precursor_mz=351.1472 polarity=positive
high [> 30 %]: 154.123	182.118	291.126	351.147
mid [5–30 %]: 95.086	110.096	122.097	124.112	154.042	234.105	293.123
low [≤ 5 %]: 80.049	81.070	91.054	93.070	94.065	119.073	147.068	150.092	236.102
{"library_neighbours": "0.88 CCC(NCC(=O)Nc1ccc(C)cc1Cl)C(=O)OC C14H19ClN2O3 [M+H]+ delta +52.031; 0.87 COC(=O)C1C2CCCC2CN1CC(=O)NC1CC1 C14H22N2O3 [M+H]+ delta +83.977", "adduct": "[M+H]+", "neutral_mass": "350.1397", "formula": "C18H23ClN2O3", "groups": "ester; amide; methoxy; tertiary amine; benzene ring; pyrrolidine; aryl chloride", "smiles": "COC(=O)C1C2CCCC2CN1CC(=O)Nc1ccc(Cl)cc1C", "instrument": "Bruker timsTOF Pro 2", "collision_energy": "stepped 20/40/60 eV", "ccs": "185.5"}
